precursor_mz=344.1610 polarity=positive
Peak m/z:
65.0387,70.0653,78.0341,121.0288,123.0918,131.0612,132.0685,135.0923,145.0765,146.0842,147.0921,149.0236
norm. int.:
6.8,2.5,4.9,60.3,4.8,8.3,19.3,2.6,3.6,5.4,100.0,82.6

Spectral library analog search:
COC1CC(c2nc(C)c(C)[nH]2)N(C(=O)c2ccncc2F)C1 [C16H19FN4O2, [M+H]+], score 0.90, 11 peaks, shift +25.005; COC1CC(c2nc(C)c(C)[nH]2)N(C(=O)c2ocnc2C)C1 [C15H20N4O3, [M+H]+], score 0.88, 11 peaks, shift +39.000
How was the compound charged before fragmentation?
[M+H]+
So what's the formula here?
C18H21N3O4
Which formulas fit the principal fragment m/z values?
149.0236 C8H5O3+, 147.0921 C9H11N2+, 146.0842 C9H10N2+, 132.0685 C8H8N2+, 131.0612 C8H7N2+, 121.0288 C7H5O2+, 78.0341 C5H4N+, 65.0387 C5H5+
Identify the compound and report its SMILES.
COC1CC(c2nc(C)c(C)[nH]2)N(C(=O)c2ccc3c(c2)OCO3)C1
Which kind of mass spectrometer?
Bruker timsTOF Pro 2
Which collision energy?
60 eV
Collision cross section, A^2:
185.1
